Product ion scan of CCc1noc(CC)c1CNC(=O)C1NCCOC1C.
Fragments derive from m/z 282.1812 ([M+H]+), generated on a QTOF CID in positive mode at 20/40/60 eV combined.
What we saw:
LOW: 126.092
MID: 82.066 145.098 157.098 282.182
HIGH: 100.076 110.061 138.092
